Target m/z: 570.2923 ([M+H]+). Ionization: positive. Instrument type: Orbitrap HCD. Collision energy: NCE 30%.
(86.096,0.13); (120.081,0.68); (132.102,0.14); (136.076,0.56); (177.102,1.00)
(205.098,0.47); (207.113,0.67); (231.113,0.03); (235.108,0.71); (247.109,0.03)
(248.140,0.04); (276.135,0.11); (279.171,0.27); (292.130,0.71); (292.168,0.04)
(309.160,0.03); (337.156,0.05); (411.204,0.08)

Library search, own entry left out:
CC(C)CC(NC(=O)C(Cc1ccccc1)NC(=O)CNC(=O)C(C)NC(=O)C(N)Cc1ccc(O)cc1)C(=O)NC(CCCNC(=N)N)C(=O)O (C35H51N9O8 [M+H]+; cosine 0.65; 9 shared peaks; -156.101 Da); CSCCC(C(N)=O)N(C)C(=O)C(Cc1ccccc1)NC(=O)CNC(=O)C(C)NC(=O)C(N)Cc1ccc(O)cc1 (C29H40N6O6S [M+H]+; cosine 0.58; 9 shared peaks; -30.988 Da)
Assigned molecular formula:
C29H39N5O7
Which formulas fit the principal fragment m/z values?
292.130 C14H18N3O4+; 279.171 C15H23N2O3+; 235.108 C12H15N2O3+; 207.113 C11H15N2O2+; 205.098 C11H13N2O2+; 177.102 C10H13N2O+; 136.076 C8H10NO+; 120.081 C8H10N+
What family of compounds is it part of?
Amino acids, peptides, and analogues
Give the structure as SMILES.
C(=O)(O)C(CC(C)C)NC(=O)C(Cc1ccccc1)NC(=O)CNC(=O)C(C)NC(=O)C(N)Cc1ccc(O)cc1
Identify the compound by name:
DADLE
